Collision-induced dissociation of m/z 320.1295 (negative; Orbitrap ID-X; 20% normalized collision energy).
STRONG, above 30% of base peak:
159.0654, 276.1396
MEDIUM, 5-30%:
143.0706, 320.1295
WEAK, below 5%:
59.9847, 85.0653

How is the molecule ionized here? [M-H]-. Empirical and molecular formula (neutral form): C17H20FNO4. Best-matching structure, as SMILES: C(=O)(O)c1cc2c(cc1F)CCN(C(=O)C1(C)CCCOC1)C2.
